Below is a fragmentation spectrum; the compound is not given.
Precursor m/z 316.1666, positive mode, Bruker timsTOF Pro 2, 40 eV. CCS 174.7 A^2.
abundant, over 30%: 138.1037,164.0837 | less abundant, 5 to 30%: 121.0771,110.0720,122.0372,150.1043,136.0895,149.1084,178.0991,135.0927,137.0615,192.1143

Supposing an [M+H]+ ion, M works out to 316.1666 - 1.0073 = 315.1593 Da.
With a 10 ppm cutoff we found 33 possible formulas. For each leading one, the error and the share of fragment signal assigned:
C14H22FN3O4 -0.4 ppm, 100%
C17H21N3O3 +3.3 ppm, 98%
C11H22N7O2P +6.5 ppm, 100%
C14H25N3O3S -7.4 ppm, 98%
C10H18FN9O2 +8.2 ppm, 98%
Result: C17H21N3O3 (+3.3 ppm, RDBE 9). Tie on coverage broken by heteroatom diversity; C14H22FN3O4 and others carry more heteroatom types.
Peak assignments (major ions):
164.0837 C8H10N3O+, loss of C9H12O2
150.1043 C8H12N3+, loss of C9H10O3
138.1037 C7H12N3+, loss of C10H10O3
136.0895 C7H10N3+, loss of C10H12O3
122.0372 C5H4N3O+, loss of C12H18O2
121.0771 C7H9N2+, loss of C10H13NO3
110.0720 C5H8N3+, loss of C12H14O3
Parts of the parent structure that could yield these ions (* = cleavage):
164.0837 *C(=O)Nc1c2c(nn1C)CCC2
138.1037 *Nc1c2c(nn1C)CCC2
136.0895 *Nc1c2c(nn1C)CCC2
121.0771 *c1c2c(nn1C)CCC2
We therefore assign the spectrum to COc1ccccc1OCCC(=O)Nc1c2c(nn1C)CCC2, a compound of formula C17H21N3O3.
